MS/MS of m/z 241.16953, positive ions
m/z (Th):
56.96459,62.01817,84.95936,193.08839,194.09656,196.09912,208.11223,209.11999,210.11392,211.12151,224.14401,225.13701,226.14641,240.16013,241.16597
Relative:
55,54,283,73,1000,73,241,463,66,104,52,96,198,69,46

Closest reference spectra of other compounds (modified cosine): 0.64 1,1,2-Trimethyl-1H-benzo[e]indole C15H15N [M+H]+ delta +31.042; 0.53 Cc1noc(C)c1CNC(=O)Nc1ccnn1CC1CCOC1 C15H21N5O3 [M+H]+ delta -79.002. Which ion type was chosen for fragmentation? [M+H]+. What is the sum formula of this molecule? C16H20N2. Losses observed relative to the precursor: CH3 (a methyl radical) to 226.14641, H3N (ammonia) to 224.14401. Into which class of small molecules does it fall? Benzenoids > Benzene and substituted derivatives > Biphenyls and derivatives. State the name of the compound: 3,3',5,5'-Tetramethylbenzidine. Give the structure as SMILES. c1c(-c2cc(C)c(N)c(C)c2)cc(C)c(N)c1C. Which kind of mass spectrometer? Orbitrap ID-X. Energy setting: NCE 60%.
